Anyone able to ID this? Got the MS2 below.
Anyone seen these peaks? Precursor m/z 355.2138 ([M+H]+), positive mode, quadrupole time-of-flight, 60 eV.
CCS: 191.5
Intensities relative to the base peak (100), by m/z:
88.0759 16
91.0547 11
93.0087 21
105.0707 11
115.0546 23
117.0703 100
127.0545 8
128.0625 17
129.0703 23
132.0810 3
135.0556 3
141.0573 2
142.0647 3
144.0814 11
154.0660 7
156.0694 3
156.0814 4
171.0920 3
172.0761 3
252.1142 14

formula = C20H26N4O2
smiles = Cc1ccc(C(CNc2oc(C(C)C)nc2C#N)N2CCOCC2)cc1
